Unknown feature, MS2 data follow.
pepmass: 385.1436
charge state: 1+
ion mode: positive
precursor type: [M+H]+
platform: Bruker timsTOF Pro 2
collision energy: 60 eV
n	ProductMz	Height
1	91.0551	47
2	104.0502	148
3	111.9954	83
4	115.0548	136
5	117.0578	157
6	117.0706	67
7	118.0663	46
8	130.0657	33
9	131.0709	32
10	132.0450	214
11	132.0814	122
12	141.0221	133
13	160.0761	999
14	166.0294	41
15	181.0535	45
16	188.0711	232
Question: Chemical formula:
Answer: C20H21ClN4O2
Question: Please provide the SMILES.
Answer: N1(c2ncccc2Cl)CCC(NC(=O)c2cccc(N3CCCC3=O)c2)C1
